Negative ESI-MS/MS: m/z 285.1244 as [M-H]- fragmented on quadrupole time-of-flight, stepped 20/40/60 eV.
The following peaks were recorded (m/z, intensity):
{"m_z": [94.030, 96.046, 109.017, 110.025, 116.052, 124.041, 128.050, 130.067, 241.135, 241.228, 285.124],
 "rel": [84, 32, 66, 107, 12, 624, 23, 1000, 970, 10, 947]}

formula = C16H18N2O3
smiles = Cn1c(C(=O)N2CCCC(C(=O)O)C2)cc2ccccc21
